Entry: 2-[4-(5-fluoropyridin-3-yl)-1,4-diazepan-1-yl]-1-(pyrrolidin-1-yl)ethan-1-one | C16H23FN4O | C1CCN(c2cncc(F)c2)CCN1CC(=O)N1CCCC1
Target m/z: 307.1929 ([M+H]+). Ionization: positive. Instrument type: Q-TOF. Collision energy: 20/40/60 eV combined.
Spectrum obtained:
- 84.0812|0.08
- 96.0246|0.19
- 123.0357|0.12
- 151.0668|0.09
- 163.0670|0.06
- 165.0828|0.21
- 208.1253|0.79
- 307.1936|1.00
Ion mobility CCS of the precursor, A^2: 171.9
